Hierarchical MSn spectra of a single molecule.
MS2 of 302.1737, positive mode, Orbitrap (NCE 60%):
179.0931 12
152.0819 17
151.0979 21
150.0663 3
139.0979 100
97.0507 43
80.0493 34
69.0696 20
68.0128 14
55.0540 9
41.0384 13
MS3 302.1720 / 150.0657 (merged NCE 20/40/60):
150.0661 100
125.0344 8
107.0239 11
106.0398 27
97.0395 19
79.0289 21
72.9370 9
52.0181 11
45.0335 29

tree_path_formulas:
C14H20N7O+, minus C7H12N4 gives C7H8N3O+
Adduct	[M+H]+
Formula	C14H19N7O
Smiles	CC1CN(C(=O)c2cn(CC3CCC3)nn2)c2ncnn2C1
